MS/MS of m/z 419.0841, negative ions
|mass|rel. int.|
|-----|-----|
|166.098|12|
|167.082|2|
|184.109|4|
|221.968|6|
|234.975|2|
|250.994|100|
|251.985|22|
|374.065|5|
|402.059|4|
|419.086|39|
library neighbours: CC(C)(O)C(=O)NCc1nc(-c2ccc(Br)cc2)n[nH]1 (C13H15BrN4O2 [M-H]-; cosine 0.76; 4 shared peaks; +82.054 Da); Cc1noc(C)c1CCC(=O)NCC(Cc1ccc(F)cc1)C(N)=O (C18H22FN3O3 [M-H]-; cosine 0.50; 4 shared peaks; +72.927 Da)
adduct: [M-H]-
formula: C17H21BrN6O2
fragments: 402.059 C17H17BrN5O2-, 374.065 C16H17BrN5O-, 250.994 C9H8BrN4-, 221.968 C8H5BrN3-, 166.098 C8H12N3O-
smiles: NC(=O)C1CCN(CC(=O)NCc2nc(-c3ccc(Br)cc3)n[nH]2)CC1
instrument: Bruker timsTOF Pro 2
collision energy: 40 eV
ccs: 194.4
